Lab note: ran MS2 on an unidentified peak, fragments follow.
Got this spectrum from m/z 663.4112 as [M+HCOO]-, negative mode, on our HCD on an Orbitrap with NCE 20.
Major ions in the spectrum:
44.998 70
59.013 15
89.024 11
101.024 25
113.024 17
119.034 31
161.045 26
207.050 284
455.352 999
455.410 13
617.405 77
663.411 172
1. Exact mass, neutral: 618.4132
2. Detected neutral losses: CH2O2 (formic acid from the adduct) to 617.405
3. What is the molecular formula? C36H58O8
4. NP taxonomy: Terpenoids; Triterpenoids; Oleanane triterpenoids
5. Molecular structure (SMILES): CC1(C)CCC2(C(=O)OC3OC(CO)C(O)C(O)C3O)CCC3(C)C(=CCC4C5(C)CCC(O)C(C)(C)C5CCC43C)C2C1
